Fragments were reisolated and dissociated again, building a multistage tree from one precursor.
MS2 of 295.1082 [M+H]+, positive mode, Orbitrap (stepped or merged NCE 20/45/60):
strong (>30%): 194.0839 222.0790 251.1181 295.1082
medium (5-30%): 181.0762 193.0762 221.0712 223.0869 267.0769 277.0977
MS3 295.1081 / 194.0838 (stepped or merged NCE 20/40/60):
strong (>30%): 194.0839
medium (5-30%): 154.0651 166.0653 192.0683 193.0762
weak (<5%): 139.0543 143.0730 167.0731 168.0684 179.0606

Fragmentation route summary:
C17H15N2O3+, minus C4H5O3 gives C13H10N2+
formula: C17H14N2O3
smiles: CCn1cc(C(=O)O)c(=O)c2ccc(-c3ccncc3)cc21
name: Rosoxacin
